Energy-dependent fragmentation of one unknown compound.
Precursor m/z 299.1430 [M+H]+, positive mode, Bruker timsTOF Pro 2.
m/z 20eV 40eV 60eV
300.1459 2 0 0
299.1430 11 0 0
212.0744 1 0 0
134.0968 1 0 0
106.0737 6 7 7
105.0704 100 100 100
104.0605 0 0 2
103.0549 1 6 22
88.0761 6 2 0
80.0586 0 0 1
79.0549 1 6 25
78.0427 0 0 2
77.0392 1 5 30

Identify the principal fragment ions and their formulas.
105.0704 C8H9+, 103.0549 C8H7+, 79.0549 C6H7+, 77.0392 C6H5+
Composition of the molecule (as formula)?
C14H22N2O3S
What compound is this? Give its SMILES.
Cc1ccc(CNCCS(=O)(=O)N2CCOCC2)cc1
What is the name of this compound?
[(4-methylphenyl)methyl][2-(morpholine-4-sulfonyl)ethyl]amine
